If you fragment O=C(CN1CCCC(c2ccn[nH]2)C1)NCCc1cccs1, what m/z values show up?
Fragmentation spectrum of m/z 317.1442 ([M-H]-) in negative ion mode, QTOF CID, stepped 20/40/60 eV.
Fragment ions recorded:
96.0041:5 97.0116:5 106.0538:3 121.0770:17 133.0765:4 162.1025:6 190.0978:5 207.1254:100 317.1450:81
CCS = 174.8
